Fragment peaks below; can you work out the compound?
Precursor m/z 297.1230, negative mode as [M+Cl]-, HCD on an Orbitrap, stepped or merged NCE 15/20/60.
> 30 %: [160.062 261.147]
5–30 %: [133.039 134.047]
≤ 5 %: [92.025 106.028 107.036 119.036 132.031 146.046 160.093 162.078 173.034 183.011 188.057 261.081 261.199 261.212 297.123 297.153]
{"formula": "C12H18N6O", "smiles": "CC(Nc1ncnc2nc[nH]c12)C(=O)NC(C)(C)C", "name": "N-tert-butyl-2-[(7H-purin-6-yl)amino]propanamide"}
